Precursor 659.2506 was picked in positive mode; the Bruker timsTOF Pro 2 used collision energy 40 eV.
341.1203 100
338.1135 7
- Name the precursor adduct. [2M+Na]+
- If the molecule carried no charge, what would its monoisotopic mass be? 318.1304
- Formula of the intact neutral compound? C13H17F3N4O2
- RDB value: 6
